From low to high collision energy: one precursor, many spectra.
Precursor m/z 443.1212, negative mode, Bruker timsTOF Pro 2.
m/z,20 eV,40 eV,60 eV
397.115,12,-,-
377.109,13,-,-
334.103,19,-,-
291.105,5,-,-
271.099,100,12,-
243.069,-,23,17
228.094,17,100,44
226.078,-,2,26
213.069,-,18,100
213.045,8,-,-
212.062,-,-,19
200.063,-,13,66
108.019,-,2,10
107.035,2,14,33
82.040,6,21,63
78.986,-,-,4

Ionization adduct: [M+HCOO]-
Give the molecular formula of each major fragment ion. 397.115 C17H19F2N4O3S-; 377.109 C17H18FN4O3S-; 243.069 C12H8FN4O-; 82.040 C3H4N3-
Predicted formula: C17H20F2N4O3S
Compound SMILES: CS(=O)(=O)CCn1ccc(NC(=O)NC2(c3c(F)cccc3F)CCC2)n1
Chemical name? 3-[1-(2,6-difluorophenyl)cyclobutyl]-1-[1-(2-methanesulfonylethyl)-1H-pyrazol-3-yl]urea
